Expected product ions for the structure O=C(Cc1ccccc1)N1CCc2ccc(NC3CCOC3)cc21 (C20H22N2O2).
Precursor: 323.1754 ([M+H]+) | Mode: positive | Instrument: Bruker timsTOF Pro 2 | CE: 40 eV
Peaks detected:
71.0503=22
91.0549=219
118.0658=48
119.0737=29
133.0766=172
134.0845=578
135.0923=1000
147.0932=23
157.0768=32
158.0854=69
159.0924=525
171.0949=46
172.1003=36
175.1238=25
177.1030=94
185.1081=29
187.1235=110
205.1343=181
252.1260=34
253.1339=94
Ion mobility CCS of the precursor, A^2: 185.8
